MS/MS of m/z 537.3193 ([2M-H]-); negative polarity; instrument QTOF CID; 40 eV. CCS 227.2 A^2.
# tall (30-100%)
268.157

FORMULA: C14H23NO4
FRAGMENTS: 268.157 C14H22NO4-
